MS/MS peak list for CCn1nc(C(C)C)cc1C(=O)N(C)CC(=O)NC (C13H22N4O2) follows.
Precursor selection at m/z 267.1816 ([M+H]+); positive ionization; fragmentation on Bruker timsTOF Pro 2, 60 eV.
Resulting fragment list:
67.043 6; 94.051 5; 95.058 4; 122.046 11; 137.072 100; 138.064 5
